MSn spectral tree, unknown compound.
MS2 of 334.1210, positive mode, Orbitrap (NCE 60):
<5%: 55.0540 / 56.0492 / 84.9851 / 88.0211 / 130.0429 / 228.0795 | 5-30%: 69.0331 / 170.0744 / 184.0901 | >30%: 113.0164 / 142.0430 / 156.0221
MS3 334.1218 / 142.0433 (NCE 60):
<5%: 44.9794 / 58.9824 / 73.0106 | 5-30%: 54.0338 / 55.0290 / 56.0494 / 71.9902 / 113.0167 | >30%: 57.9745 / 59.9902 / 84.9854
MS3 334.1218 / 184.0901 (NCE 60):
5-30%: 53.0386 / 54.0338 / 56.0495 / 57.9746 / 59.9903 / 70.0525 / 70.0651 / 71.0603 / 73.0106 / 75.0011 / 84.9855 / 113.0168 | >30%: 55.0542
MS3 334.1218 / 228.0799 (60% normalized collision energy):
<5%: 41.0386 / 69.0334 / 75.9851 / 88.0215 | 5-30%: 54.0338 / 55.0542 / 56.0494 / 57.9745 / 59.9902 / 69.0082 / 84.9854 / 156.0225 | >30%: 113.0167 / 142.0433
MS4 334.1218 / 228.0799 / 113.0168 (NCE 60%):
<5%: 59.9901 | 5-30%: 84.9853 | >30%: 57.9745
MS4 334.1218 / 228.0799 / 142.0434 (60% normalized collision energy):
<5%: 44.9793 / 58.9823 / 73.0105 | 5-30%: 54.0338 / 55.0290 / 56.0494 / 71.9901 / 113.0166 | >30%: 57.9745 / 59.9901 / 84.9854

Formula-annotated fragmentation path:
C16H20N3O3S+, minus C11H12O3 gives C5H8N3S+
C16H20N3O3S+, minus C8H6O3 gives C8H14N3S+
C16H20N3O3S+, minus C7H6O gives C9H14N3O2S+, minus C5H9NO2 gives C4H5N2S+
C16H20N3O3S+, minus C7H6O gives C9H14N3O2S+, minus C4H6O2 gives C5H8N3S+
{"adduct": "[M+H]+", "formula": "C16H19N3O3S", "smiles": "CCc1nnc(NC(=O)C2(C)COC(c3ccccc3)OC2)s1"}
